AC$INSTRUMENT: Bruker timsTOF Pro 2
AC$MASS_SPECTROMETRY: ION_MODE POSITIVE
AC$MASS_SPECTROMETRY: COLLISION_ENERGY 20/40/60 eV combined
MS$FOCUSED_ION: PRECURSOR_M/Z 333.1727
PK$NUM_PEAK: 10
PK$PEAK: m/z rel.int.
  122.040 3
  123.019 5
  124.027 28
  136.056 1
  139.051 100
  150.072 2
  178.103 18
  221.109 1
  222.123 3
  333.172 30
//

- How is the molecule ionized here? [M+H]+
- Assign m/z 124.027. C5H4N2O2+
- what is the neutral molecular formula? C17H21FN4O2
- Please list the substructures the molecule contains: amide, methoxy, aniline nitrogen, benzene ring, piperidine, pyrazole, aryl fluoride
- Which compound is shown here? N-[1-(2-fluorophenyl)piperidin-3-yl]-5-methoxy-1-methyl-1H-pyrazole-4-carboxamide
- What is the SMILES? COc1c(C(=O)NC2CCCN(c3ccccc3F)C2)cnn1C
